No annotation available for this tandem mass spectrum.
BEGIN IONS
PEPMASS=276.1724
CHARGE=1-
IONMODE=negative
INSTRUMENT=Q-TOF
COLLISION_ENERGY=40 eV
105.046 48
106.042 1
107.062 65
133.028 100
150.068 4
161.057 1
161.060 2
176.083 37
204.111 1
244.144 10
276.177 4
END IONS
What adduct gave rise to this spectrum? [M-H]-. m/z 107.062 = C6H7N2-. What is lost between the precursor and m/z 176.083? C6H12O. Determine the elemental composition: C15H23N3O2. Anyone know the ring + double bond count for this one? 6. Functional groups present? amide; methoxy; pyrazole. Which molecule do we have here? N-(3-methoxy-2,2,3-trimethylcyclobutyl)-1H,4H,5H,6H-cyclopenta[c]pyrazole-3-carboxamide. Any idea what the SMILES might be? COC1(C)CC(NC(=O)c2n[nH]c3c2CCC3)C1(C)C.
